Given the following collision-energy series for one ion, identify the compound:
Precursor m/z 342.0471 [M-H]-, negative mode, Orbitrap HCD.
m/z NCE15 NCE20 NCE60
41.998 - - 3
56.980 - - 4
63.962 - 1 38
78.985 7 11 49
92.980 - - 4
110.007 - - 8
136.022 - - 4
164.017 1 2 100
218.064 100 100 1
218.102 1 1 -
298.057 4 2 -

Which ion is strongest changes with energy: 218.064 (C12H12NOS-) at the low end, 164.017 (C8H6NOS-) at the high end.
1. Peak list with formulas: 218.064 C12H12NOS-; 164.017 C8H6NOS-; 78.985 CH3O2S-; 63.962 O2S-
2. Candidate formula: C14H17NO5S2
3. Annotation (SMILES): CS(=O)(=O)c1ccc(CNC(=O)C2(C(=O)O)CC=CCC2)s1
